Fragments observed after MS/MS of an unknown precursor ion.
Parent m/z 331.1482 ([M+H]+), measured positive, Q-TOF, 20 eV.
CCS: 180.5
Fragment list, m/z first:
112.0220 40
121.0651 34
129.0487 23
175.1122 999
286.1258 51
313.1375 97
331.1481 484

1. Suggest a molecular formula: C18H22N2O2S
2. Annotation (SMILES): c1ccc(OC)cc1C1(C(=O)NCc2csc(C)n2)CCCC1
3. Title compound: 1-(3-methoxyphenyl)-N-[(2-methyl-1,3-thiazol-4-yl)methyl]cyclopentane-1-carboxamide
